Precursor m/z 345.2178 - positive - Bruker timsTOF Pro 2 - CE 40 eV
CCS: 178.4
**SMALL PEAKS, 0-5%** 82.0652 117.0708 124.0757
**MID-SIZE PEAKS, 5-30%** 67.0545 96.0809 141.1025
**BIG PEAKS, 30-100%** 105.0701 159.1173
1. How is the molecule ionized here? [M+H]+
2. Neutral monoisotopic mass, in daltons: 344.2100
3. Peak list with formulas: 159.1173 C12H15+; 141.1025 C7H13N2O+; 105.0701 C8H9+; 96.0809 C6H10N+; 67.0545 C5H7+
4. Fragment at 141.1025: C7H13N2O+
5. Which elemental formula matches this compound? C20H28N2O3
6. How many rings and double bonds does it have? 8
7. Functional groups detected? amide; alcohol; benzene ring; piperidine
8. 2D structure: Cc1ccccc1C1(C(=O)N2CCCC(O)(CC(N)=O)C2)CCCC1
